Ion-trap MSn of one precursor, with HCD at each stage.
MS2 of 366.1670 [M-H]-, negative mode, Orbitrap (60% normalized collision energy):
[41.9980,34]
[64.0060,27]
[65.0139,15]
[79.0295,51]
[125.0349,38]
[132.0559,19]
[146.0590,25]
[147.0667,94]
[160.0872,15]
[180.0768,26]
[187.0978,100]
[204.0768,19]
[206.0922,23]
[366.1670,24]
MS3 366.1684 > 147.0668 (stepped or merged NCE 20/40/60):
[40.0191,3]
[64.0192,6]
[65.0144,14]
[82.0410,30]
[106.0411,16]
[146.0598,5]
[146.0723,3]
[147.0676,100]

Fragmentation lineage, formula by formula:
C18H20N7O2- -(C11H13N3O2)-> C7H7N4-
Based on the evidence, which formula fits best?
C18H21N7O2
Q: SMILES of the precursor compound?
Cc1cc2c(N3CC4CN(c5cc(=O)n(C)c(=O)[nH]5)CC4C3)nccn2n1
